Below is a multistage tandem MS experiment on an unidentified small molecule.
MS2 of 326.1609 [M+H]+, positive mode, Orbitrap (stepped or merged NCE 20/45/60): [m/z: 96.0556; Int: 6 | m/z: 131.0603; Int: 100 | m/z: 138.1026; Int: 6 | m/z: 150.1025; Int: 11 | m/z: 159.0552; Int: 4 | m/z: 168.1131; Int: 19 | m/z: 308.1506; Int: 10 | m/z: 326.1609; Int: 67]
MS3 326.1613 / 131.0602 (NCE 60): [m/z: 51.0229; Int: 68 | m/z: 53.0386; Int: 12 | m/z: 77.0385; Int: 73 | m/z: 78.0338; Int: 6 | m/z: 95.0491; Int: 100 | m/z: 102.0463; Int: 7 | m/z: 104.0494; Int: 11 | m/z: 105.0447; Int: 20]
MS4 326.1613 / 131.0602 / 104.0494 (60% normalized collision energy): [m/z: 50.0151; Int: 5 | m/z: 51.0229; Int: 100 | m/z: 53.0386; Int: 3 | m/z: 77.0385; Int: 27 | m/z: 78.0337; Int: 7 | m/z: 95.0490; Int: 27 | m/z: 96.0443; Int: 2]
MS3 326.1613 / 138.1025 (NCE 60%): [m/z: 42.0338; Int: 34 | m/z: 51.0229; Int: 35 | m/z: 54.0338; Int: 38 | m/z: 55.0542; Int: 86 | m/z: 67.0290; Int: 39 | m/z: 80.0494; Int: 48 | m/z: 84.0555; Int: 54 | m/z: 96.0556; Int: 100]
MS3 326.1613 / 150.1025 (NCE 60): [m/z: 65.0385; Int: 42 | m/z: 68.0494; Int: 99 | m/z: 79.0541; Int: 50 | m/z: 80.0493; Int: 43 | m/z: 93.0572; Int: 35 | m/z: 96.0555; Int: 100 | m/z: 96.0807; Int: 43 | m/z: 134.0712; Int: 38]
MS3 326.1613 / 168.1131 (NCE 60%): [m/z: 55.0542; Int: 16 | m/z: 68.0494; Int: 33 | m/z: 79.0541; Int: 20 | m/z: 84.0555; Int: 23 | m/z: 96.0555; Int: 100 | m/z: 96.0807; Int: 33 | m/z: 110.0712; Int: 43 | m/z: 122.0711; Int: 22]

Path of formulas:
C17H20N5O2+, minus C9H13N3O2 gives C8H7N2+, minus CHN gives C7H6N+
C17H20N5O2+, minus C10H8N2O2 gives C7H12N3+
C17H20N5O2+, minus C9H8N2O2 gives C8H12N3+
C17H20N5O2+, minus C9H6N2O gives C8H14N3O+
1. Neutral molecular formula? C17H19N5O2
2. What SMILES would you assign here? O=C(Cc1ccc2cn[nH]c2c1)Nc1cc(C2CCOCC2)[nH]n1
3. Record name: 2-(1H-indazol-6-yl)-N-[5-(oxan-4-yl)-1H-pyrazol-3-yl]acetamide
